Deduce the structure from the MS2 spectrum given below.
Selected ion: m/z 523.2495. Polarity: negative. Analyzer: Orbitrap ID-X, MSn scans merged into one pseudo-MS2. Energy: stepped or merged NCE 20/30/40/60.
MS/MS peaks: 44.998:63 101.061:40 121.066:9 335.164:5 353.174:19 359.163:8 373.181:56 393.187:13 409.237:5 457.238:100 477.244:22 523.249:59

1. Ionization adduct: [M+HCOO]-
2. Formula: C27H36F2O5
3. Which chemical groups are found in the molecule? ester; ketone; alcohol; steroid-type tetracycle
4. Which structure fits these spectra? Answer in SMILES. CCCCC(=O)OCC(=O)C1C(C)CC2C3CC(F)C4=CC(=O)C=CC4(C)C3(F)C(O)CC21C
5. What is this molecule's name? diflucortolone valerate
